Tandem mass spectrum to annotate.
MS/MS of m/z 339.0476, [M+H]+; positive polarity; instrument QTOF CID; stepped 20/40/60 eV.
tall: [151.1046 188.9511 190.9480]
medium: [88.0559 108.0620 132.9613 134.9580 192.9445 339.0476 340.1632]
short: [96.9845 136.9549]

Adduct [M+H]+ -> M = 339.0476 - 1.0073 = 338.0403 Da
Taking C13H14Cl2F2N2O2 from the 124 candidates at 10 ppm (+0.8 ppm error, RDBE 6).
Annotated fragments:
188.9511 C7H3Cl2O2+, loss of C6H12F2N2
151.1046 C6H13F2N2+, loss of C7H2Cl2O2
108.0620 C4H8F2N+, loss of C9H7Cl2NO2
88.0559 C4H7FN+, loss of C9H8Cl2FNO2
Match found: C13H14Cl2F2N2O2 / O=C(c1c(O)cc(Cl)cc1Cl)N1CCN(CC(F)F)CC1
Heads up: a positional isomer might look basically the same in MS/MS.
